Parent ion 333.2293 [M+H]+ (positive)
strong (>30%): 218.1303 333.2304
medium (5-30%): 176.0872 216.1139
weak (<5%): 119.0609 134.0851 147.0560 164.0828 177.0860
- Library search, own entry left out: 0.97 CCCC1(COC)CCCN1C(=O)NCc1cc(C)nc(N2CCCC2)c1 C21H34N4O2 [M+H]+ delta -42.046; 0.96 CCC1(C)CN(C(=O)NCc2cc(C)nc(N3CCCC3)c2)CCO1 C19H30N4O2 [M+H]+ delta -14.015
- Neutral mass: 332.2212
- Molecular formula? C18H28N4O2
- Neutral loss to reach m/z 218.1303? C6H13NO
- What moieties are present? alcohol, urea, pyridine, pyrrolidine
- What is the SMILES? Cc1cc(CNC(=O)N2CCC(O)C2(C)C)cc(N2CCCC2)n1
- Instrument: Bruker timsTOF Pro 2
- Which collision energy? 20/40/60 eV combined
- Collision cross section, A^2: 188.9
